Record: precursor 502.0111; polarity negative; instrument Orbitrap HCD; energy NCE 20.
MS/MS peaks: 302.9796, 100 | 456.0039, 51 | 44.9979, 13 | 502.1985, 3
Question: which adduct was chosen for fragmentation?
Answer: [M+HCOO]-
Question: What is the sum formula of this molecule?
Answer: C17H20BrN3O3S2
Question: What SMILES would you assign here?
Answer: CC(NC(=O)N1CCN(S(=O)(=O)c2cccc(Br)c2)CC1)c1cccs1
